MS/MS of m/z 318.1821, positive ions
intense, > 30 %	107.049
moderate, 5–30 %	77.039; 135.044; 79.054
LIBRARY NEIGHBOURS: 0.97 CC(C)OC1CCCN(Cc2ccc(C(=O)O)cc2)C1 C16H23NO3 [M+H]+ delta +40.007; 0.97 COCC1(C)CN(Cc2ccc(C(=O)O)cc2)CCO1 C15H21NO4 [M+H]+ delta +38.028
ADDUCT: [M+H]+
NEUTRAL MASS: 317.1739
FORMULA: C17H23N3O3
SMILES: CCCc1nnc(NCc2ccc(C(=O)OC(C)(C)C)cc2)o1
NAME: tert-butyl 4-{[(5-propyl-1,3,4-oxadiazol-2-yl)amino]methyl}benzoate
INSTRUMENT: Bruker timsTOF Pro 2
COLLISION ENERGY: 60 eV
CCS: 187.4
